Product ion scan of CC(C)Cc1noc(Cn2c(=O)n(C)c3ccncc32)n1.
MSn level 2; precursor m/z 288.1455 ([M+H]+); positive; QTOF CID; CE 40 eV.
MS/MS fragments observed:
> [121.0405 3] "C6H5N2O+"
> [134.0724 25] "C7H8N3+"
> [148.0515 3] "C7H6N3O+"
> [149.0593 3]
> [150.0673 10] "C7H8N3O+"
> [162.0671 100] "C8H8N3O+"
> [189.0779 2]
> [190.0619 3]
> [232.0839 15] "C10H10N5O2+"
Collision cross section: 171.3
